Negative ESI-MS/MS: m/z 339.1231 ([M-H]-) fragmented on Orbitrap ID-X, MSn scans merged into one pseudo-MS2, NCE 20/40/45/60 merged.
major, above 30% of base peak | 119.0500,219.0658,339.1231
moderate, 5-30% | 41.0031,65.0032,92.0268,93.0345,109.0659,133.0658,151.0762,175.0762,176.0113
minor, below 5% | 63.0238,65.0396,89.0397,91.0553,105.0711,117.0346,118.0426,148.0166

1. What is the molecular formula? C20H20O5
2. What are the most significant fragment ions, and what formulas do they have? 219.0658 C12H11O4-, 176.0113 C9H4O4-, 133.0658 C9H9O-, 119.0500 C8H7O-, 109.0659 C7H9O-
3. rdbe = 11
4. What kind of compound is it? Flavonoids
5. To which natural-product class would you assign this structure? Shikimates and Phenylpropanoids / Flavonoids
6. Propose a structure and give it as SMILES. CC(C)=CCc1c(O)cc(O)c2c1OC(c1ccc(O)cc1)CC2=O
7. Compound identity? 8-Prenylnaringenin
